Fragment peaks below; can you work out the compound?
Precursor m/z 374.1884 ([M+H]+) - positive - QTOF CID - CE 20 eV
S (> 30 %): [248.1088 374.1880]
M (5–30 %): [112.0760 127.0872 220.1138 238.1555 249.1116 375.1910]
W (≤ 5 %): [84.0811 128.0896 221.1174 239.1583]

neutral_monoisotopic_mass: 373.1802. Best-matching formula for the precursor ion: C20H25FN3O3+. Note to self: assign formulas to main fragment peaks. 248.1088 C14H15FNO2+; 238.1555 C12H20N3O2+; 220.1138 C13H15FNO+; 127.0872 C6H11N2O+; 112.0760 C6H10NO+; 84.0811 C5H10N+. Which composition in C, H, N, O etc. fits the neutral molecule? C20H24FN3O3. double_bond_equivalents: 10. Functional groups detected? amide; benzene ring; piperidine; aryl fluoride. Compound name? 1-[2-(4-fluorophenyl)acetyl]-N-methyl-N-[(5-methyl-1,2-oxazol-3-yl)methyl]piperidine-3-carboxamide. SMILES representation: Cc1cc(CN(C)C(=O)C2CCCN(C(=O)Cc3ccc(F)cc3)C2)no1.
